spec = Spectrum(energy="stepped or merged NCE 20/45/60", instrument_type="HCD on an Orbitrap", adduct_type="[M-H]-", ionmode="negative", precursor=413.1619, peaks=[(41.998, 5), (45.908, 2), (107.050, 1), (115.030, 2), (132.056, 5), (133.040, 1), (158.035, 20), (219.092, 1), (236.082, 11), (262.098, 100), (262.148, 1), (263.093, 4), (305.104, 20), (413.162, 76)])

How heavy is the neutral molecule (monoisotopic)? 414.1692. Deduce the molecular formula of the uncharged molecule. C24H22N4O3. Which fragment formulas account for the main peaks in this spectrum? 305.104 C17H13N4O2-; 262.098 C16H12N3O-; 236.082 C14H10N3O-; 158.035 C8H4N3O-; 132.056 C7H6N3-. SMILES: CC(NC(=O)OCc1ccccc1)c1ccc(C(=O)Nc2ccnc3[nH]ccc23)cc1.
